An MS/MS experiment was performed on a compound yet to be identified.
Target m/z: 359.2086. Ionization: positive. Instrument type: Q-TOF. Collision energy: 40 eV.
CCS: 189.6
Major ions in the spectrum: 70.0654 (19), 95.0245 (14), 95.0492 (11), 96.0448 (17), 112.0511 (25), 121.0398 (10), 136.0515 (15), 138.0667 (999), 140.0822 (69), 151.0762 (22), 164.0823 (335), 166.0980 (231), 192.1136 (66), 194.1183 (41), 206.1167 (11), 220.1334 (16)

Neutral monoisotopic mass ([M+H]+): 359.2086 - 1.0073 = 358.2013 Da
Formula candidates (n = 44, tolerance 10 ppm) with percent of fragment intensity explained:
C12H26N10OS +0.4 ppm, 100%
C16H27FN4O4 -0.9 ppm, 100%
C17H31N2O4P -2.3 ppm, 100%
C19H26N4O3 +2.3 ppm, 100%
C14H27ClN8O +4.7 ppm, 100%
Rather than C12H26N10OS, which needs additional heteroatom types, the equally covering C19H26N4O3 is selected (+2.3 ppm, RDBE 9).
Subformula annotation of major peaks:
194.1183 C11H16NO2+, loss of C8H11N3O
192.1136 C10H14N3O+, loss of C9H13NO2
166.0980 C8H12N3O+, loss of C11H15NO2
164.0823 C8H10N3O+, loss of C11H17NO2
140.0822 C6H10N3O+, loss of C13H17NO2
138.0667 C6H8N3O+, loss of C13H19NO2
Candidate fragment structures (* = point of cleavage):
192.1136 *CCN(CC*)c1nccc(OCC)n1
140.0822 *N(*)c1nccc(OCC)n1
138.0667 *N(*)c1nccc(OCC)n1
Solution: 4-ethoxy-2-{4-[2-(2-methoxyphenoxy)ethyl]piperazin-1-yl}pyrimidine (C19H26N4O3), SMILES c1(OC)ccccc1OCCN1CCN(c2nccc(OCC)n2)CC1.
